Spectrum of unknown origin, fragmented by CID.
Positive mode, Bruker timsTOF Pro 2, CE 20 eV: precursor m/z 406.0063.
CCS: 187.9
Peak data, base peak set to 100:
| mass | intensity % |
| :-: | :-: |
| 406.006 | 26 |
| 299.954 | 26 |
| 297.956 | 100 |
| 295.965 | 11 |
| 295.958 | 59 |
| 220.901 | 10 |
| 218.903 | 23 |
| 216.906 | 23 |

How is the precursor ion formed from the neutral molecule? [M+H]+
Best-fit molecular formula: C16H13BrClN5O
Which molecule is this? 4-bromo-3-chloro-N-[3-methyl-1-(6-methylpyridazin-3-yl)-1H-pyrazol-5-yl]benzamide
Elucidated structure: Cc1ccc(-n2nc(C)cc2NC(=O)c2ccc(Br)c(Cl)c2)nn1
